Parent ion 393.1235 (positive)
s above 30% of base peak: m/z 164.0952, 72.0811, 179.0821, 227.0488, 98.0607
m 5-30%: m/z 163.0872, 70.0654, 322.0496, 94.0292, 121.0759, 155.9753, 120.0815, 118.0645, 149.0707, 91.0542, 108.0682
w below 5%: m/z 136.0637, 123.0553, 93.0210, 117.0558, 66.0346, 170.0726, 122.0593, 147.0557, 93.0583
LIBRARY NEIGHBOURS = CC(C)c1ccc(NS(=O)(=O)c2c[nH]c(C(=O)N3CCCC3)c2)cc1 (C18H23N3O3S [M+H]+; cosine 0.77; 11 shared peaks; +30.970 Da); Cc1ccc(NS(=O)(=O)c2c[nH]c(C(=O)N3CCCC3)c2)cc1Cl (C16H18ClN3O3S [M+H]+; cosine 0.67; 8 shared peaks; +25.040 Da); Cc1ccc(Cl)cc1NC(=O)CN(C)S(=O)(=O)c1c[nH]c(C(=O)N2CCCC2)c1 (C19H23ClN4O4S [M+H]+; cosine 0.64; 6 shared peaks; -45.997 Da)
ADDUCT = [M+H]+
NEUTRAL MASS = 392.1154
FORMULA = C17H20N4O5S
RDBE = 10
NAME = N-(4-ethyl-3-nitrophenyl)-5-(pyrrolidine-1-carbonyl)-1H-pyrrole-3-sulfonamide
SMILES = c1c(NS(=O)(=O)c2c[nH]c(C(=O)N3CCCC3)c2)ccc(CC)c1[N+](=O)[O-]
INSTRUMENT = Bruker timsTOF Pro 2
COLLISION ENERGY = 40 eV
CCS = 189.7
